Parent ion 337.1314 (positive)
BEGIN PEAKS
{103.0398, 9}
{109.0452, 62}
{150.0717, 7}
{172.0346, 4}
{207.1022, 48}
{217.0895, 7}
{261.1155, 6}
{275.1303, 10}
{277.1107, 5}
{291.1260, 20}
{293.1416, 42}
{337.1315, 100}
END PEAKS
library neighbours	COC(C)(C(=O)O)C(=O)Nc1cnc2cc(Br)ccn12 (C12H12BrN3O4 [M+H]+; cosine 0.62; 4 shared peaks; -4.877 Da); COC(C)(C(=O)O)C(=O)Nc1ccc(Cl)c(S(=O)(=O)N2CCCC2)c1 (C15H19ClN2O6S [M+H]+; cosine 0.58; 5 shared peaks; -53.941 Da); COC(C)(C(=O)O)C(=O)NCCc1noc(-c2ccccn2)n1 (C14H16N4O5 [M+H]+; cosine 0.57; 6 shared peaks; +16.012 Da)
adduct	[M+H]+
formula	C15H17FN4O4
precursor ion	C15H18FN4O4+
diagnostic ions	109.0452 = fluorobenzyl
smiles	COC(C)(C(=O)O)C(=O)Nc1nnn(Cc2ccccc2F)c1C
instrument	Bruker timsTOF Pro 2
collision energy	20 eV
ccs	178.8
